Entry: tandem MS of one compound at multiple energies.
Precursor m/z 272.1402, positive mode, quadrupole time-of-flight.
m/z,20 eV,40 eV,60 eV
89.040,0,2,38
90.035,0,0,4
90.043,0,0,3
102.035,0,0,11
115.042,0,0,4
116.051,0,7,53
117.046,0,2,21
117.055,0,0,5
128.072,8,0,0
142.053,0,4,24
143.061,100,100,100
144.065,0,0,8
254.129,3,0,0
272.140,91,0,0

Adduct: [M+H]+
Formula: C15H17N3O2
Smiles: O=C(O)C1CCCN(Cc2ccc3nccnc3c2)C1
